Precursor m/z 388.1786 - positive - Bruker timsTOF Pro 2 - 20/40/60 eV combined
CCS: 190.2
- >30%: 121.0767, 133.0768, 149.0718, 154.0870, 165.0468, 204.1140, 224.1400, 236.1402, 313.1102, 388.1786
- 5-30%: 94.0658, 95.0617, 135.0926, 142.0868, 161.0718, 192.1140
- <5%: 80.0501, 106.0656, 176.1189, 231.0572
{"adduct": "[M+H]+", "precursor_ion": "C19H23FN5O3+", "fragments": "313.1102 C16H14FN4O2+; 231.0572 C12H8FN2O2+; 165.0468 C8H6FN2O+; 142.0868 C7H12NO2+; 106.0656 C7H8N+", "formula": "C19H22FN5O3", "rdbe": "11", "groups": "lactam, methoxy, benzene ring, pyrazole, aryl fluoride", "smiles": "COCCN1C(=O)CC(CNc2nc3cc(F)ccc3o2)C1c1cnn(C)c1"}
